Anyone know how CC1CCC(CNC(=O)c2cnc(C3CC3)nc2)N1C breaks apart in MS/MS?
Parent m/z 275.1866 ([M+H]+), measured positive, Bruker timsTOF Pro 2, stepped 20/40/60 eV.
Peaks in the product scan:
275.1875, 1.000
147.0559, 0.167
119.0609, 0.213
118.0532, 0.032
112.1127, 0.345
98.0969, 0.060
93.0464, 0.033
92.0500, 0.075
81.0702, 0.032
70.0654, 0.030
